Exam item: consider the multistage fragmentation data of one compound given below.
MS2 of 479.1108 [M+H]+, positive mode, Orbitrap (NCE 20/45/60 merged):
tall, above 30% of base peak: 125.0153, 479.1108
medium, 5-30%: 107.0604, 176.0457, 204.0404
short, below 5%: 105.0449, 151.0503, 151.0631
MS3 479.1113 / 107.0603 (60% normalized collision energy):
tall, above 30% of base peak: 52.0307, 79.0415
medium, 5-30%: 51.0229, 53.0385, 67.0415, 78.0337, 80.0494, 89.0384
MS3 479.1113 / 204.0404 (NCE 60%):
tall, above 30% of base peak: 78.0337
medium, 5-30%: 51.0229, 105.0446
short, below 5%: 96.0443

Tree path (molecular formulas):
C24H20ClN4O5+, minus C15H14ClNO2 gives C9H6N3O3+
Neutral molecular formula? C24H19ClN4O5
Structure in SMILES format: C1COc2cc(NC(=O)Cn3c(=O)n(Cc4ccc(Cl)cc4)c(=O)c4ncccc43)ccc2O1
